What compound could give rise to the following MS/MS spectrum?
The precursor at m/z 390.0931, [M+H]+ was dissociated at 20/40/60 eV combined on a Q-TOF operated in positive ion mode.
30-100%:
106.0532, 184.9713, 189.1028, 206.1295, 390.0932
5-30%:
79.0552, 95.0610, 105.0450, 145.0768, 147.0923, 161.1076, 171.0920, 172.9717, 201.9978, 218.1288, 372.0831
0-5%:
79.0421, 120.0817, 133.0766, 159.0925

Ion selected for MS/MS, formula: C17H21BrN5O+. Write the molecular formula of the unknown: C17H20BrN5O. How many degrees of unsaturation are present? 10. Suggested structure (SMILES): Cn1nccc1C12CCC(C1)C2C(=O)NCc1cc(Br)cnc1N.
